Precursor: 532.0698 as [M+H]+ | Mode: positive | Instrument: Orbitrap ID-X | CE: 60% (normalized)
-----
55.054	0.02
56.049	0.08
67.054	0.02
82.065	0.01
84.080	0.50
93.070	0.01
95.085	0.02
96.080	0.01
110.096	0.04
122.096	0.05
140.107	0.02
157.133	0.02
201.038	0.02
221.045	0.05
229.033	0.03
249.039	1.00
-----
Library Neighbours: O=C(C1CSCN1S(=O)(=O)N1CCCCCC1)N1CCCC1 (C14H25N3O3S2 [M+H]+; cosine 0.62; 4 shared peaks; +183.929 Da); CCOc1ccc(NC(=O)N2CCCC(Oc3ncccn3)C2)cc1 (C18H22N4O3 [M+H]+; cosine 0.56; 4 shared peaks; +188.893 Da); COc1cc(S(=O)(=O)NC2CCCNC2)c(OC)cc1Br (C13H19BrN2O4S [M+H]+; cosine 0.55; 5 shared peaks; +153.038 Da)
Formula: C21H21F3IN3O2
Fragments: 249.039 C13H6F3NO+; 221.045 C12H6F3N+; 122.096 C8H12N+; 84.080 C5H10N+; 56.049 C3H6N+
Rdbe: 11
Class: Benzenoids > Benzene and substituted derivatives > Benzoic acids and derivatives
Smiles: O=C(c1ccc(F)c(F)c1Nc1ccc(I)cc1F)N1CC(O)(C2CCCCN2)C1
Name: Cobimetinib
